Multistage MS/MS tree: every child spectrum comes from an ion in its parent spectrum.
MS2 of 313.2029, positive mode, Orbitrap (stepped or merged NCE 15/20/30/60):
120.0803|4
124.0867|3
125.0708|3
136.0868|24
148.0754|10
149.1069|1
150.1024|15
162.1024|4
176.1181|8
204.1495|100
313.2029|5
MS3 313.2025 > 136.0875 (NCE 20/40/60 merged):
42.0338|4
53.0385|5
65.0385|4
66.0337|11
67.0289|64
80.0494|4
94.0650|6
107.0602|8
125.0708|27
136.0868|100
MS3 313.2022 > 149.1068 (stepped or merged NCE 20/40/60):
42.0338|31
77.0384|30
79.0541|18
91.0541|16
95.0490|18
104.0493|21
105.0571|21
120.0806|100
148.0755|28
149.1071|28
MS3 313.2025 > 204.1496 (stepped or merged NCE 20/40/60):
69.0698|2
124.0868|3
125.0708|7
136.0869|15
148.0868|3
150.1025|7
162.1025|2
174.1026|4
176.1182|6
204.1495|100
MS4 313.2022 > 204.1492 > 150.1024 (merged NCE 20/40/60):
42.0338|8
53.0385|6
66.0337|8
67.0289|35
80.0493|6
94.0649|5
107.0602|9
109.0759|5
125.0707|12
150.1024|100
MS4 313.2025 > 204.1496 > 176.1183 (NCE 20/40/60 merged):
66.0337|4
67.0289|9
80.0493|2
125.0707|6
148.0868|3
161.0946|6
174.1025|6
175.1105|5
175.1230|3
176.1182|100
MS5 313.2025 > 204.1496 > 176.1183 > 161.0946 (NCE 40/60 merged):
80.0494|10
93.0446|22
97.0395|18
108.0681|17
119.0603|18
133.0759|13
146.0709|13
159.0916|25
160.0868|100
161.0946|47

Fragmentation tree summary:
C18H25N4O+ -(C11H15NO)-> C7H10N3+
C18H25N4O+ -(C9H12N2O)-> C9H13N2+
C18H25N4O+ -(C6H7NO)-> C12H18N3+ -(C4H6)-> C8H12N3+
C18H25N4O+ -(C6H7NO)-> C12H18N3+ -(C2H4)-> C10H14N3+ -(CH3)-> C9H11N3+
Adduct: [M+H]+
Formula: C18H24N4O
Name: 4,6-dimethyl-2-(4-{[(3-methylpyridin-2-yl)oxy]methyl}piperidin-1-yl)pyrimidine
Smiles: c1ccc(C)c(OCC2CCN(c3nc(C)cc(C)n3)CC2)n1
